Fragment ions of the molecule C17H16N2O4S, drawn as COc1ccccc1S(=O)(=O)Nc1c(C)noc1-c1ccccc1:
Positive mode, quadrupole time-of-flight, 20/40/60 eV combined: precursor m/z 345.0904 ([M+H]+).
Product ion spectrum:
strong (>30%): 77.038 [C6H5+] 171.011 [C7H7O3S+] 174.079 [C10H10N2O+]
medium (5-30%): 79.054 [C6H7+] 105.034 [C7H5O+] 125.006 [C6H5OS+] 145.076 [C9H9N2+] 155.016 [C7H7O2S+]
